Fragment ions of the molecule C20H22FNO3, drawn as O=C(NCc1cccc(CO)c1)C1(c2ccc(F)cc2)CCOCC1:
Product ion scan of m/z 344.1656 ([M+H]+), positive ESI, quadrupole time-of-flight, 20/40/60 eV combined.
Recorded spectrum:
mz <- c(105.0710, 326.1555, 179.0872, 109.0459, 149.0769, 121.0656, 121.0458, 177.0719, 77.0403, 123.0613, 103.0549, 135.0613, 79.0558, 161.0771, 146.0548, 344.1662, 251.1236, 91.0553, 281.1348, 147.0603)
intensity <- c(100, 52, 44, 41, 29, 25, 24, 16, 12, 12, 12, 12, 8, 8, 7, 7, 5, 4, 4, 4)
annotation <- c(NA, "C20H21FNO2+", "C11H12FO+", "C7H6F+", "C10H10F+", NA, "C8H6F+", "C11H10FO+", NA, "C8H8F+", NA, "C9H8F+", NA, "C11H10F+", "C10H7F+", "C20H23FNO3+", NA, NA, "C19H18FO+", "C10H8F+")
Collision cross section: 177.6
